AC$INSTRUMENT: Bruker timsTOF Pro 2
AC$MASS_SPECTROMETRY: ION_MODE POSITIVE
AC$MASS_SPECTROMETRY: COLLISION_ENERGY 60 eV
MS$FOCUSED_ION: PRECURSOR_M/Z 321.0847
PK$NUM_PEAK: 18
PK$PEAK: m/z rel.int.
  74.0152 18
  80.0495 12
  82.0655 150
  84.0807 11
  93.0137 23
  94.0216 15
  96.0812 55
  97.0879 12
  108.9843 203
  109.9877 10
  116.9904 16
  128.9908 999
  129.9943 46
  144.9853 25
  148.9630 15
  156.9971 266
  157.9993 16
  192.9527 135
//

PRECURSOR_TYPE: [M+H]+. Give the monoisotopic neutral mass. 320.0762. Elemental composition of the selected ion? C13H19ClFN2O2S+. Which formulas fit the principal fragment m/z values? 192.9527 C6H3ClFO2S+; 128.9908 C6H3ClF+; 108.9843 C6H2Cl+; 96.0812 C6H10N+; 82.0655 C5H8N+. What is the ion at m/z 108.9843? C6H2Cl+. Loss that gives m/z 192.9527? C7H16N2. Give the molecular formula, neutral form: C13H18ClFN2O2S. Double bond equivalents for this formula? 5. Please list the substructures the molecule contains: secondary amine, sulfonamide, benzene ring, piperidine, aryl fluoride, aryl chloride. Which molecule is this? {[1-(3-chloro-2-fluorobenzenesulfonyl)piperidin-3-yl]methyl}(methyl)amine. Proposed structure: CNCC1CCCN(S(=O)(=O)c2cccc(Cl)c2F)C1.
